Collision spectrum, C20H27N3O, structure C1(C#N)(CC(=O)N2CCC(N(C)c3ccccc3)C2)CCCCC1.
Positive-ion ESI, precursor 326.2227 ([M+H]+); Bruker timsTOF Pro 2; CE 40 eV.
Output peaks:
mass/charge = 70.066 93.058 95.086 96.045 105.070 106.066 107.074 108.081 117.058 122.097 132.082 149.108 160.113 177.140 191.119 192.139 193.137 219.150 298.191 326.222
rel. int. = 532 246 188 131 53 75 173 810 78 124 1000 147 201 69 142 247 56 360 186 123
label = [C4H8N+] [C6H7N+] [C7H11+] [C5H6NO+] [C8H9+] [C7H8N+] [C7H9N+] [C7H10N+] [C8H7N+] [C8H12N+] [C9H10N+] [C9H13N2+] [C11H14N+] [C11H17N2+] [C11H15N2O+] [C12H18NO+] - [C13H19N2O+] [C18H24N3O+] [C20H28N3O+]
